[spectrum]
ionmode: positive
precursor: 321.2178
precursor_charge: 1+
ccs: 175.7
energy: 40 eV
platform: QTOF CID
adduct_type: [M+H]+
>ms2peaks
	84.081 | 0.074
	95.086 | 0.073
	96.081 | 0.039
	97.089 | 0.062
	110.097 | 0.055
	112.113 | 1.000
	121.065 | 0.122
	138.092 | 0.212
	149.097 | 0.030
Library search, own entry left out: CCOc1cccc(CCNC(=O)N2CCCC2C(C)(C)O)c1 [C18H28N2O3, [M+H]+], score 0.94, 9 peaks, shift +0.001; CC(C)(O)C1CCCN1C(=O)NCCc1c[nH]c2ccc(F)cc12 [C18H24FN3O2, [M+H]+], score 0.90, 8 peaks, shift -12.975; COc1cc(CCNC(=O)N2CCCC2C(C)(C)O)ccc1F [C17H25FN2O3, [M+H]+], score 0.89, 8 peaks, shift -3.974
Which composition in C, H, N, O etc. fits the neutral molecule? C18H28N2O3
State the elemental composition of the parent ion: C18H29N2O3+
Assign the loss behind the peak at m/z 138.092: C10H17NO2
Propose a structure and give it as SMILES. CCOc1ccccc1CCNC(=O)N1CCCC1C(C)(C)O
